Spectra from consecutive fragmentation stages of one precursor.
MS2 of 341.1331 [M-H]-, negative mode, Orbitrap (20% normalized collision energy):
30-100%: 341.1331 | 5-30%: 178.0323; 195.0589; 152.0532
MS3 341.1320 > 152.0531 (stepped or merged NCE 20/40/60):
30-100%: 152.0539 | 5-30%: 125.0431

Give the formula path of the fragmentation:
C19H21N2O2S- -(C11H11NO2)-> C8H10NS-
Formula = C19H22N2O2S
Smiles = CCC(C(=O)Nc1sc2c(c1C(N)=O)CCCC2)c1ccccc1
